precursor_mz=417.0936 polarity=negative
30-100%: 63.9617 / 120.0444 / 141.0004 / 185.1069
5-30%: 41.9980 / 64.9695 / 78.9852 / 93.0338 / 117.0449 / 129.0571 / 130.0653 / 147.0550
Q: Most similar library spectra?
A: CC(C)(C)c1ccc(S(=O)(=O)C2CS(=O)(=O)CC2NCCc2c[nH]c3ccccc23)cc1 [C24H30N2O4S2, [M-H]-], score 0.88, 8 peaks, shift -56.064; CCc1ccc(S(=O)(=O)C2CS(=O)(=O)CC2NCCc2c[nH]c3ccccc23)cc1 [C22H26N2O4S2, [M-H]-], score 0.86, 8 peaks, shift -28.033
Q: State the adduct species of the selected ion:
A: [M-H]-
Q: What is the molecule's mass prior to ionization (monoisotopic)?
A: 418.1021
Q: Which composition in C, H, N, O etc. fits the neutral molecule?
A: C20H22N2O4S2
Q: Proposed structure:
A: O=S1(=O)CC(NCCc2c[nH]c3ccccc23)C(S(=O)(=O)c2ccccc2)C1
Q: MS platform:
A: Orbitrap ID-X
Q: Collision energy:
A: NCE 60
